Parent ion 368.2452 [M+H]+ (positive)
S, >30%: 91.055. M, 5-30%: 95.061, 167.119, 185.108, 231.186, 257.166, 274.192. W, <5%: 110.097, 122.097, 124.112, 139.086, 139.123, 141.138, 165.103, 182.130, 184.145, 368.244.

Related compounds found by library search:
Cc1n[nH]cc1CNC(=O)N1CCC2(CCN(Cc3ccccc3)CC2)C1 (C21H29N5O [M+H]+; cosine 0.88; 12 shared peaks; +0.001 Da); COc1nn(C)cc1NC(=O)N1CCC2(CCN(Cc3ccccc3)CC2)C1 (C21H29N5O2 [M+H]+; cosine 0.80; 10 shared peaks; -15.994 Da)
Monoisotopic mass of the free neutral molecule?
367.2372
Candidate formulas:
C21H29N5O (+1.9 ppm), C13H33N7O3S (+3.7 ppm), C18H33N5OS (-7.2 ppm); 23 CHNOPSFCl formulas within 10 ppm
Molecular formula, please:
C21H29N5O
Give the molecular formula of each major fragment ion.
274.192 C16H24N3O+, 257.166 C16H21N2O+, 167.119 C9H15N2O+, 95.061 C5H7N2+, 91.055 C7H7+
Identify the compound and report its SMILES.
CC(NC(=O)N1CCC2(CCN(Cc3ccccc3)CC2)C1)c1cn[nH]c1
MS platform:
Bruker timsTOF Pro 2
Which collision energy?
40 eV
Collision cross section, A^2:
196.7
